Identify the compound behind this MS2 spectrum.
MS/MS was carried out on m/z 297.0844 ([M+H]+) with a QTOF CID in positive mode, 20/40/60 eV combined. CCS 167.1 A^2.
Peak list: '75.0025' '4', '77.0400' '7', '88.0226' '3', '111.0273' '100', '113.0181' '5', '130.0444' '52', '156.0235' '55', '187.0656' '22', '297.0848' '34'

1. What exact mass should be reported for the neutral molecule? 296.0766
2. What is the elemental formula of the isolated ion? C12H17N4OS2+
3. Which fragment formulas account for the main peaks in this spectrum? 187.0656 C6H11N4OS+, 156.0235 C5H6N3OS+, 130.0444 C4H8N3S+, 113.0181 C4H5N2S+, 111.0273 C6H7S+
4. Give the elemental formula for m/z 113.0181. C4H5N2S+
5. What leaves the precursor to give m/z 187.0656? C6H6S
6. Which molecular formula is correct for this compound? C12H16N4OS2
7. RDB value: 7
8. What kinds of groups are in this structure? urea; thiophene
9. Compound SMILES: CCc1nnc(NC(=O)N(C)C(C)c2cccs2)s1
